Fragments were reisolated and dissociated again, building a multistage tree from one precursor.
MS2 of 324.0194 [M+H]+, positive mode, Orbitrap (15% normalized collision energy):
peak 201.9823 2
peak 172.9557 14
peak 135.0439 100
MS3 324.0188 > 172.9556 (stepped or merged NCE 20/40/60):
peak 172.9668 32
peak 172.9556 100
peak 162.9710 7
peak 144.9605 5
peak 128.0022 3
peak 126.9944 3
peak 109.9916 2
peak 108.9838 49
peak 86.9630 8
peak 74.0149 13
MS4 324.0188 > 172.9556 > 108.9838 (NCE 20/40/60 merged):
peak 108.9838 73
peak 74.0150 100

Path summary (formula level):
C15H12Cl2NO3+ -(C8H9NO2)-> C7H3Cl2O+ -(CHClO)-> C6H2Cl+
{"formula": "C15H11Cl2NO3", "smiles": "O=C(NCc1ccc2c(c1)OCO2)c1c(Cl)cccc1Cl", "name": "Alda-1"}
